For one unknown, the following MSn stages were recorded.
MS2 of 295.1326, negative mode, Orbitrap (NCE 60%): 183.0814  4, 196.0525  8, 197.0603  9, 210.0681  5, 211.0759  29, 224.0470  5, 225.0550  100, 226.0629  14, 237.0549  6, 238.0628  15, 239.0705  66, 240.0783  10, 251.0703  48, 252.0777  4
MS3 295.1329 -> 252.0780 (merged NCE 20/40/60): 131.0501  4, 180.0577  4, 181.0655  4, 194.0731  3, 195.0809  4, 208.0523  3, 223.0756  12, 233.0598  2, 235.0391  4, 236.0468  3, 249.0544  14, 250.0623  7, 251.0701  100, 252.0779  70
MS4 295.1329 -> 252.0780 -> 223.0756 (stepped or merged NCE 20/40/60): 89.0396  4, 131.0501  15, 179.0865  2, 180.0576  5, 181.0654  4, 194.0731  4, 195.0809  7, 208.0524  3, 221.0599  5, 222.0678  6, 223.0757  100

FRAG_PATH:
C19H19O3- -(C3H7)-> C16H12O3- -(CHO)-> C15H11O2-
Q: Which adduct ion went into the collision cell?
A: [M-H]-
Q: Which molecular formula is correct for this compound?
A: C19H20O3
Q: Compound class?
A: Benzofurans / Dibenzofurans
Q: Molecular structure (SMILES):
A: CC(C)=CCc1c(O)cc2oc3cc(C)cc(O)c3c2c1C
Q: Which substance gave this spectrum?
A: 3,9-dimethyl-8-(3-methylbut-2-enyl)dibenzouran-1,7-diol
